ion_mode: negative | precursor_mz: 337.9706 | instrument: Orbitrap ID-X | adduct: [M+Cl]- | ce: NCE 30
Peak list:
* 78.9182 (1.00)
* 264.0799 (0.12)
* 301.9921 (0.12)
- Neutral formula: C13H10BrN3O
- Tentative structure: O=C(NN=Cc1ccncc1)c1ccccc1Br
- Any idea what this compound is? 2-bromo-N'-[(E)-pyridin-4-ylmethylidene]benzohydrazide
